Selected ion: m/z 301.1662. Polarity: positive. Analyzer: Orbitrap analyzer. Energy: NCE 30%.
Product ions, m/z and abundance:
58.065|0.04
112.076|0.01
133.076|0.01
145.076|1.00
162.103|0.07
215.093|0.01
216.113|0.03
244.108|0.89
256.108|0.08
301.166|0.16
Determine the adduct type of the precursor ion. [M+H]+. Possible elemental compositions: C8H22ClFN8O (0.0 ppm), C16H20N4O2 (+1.0 ppm), C11H23F3N4S (-2.1 ppm), C8H24N6O4S (+3.2 ppm), C14H25N2O3P (-4.5 ppm); 12 CHNOPSFCl formulas within 5 ppm. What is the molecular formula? C16H20N4O2. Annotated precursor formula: C16H21N4O2+. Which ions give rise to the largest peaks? 256.108 C14H14N3O2+, 244.108 C13H14N3O2+, 216.113 C12H14N3O+, 162.103 C9H12N3+, 145.076 C9H9N2+, 58.065 C3H8N+. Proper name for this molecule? 1-ethyl-N-[(1-methyl-1H-1,3-benzodiazol-2-yl)methyl]-5-oxopyrrolidine-3-carboxamide. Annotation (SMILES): CCN1CC(C(=O)NCc2nc3ccccc3n2C)CC1=O.
